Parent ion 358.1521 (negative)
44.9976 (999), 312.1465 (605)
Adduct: [M+HCOO]-
Formula: C16H19N5O2
Smiles: CN(C)c1ccnc(CNC(=O)CNC(=O)c2ccccc2)n1
Instrument: Orbitrap ID-X
Collision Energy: NCE 20
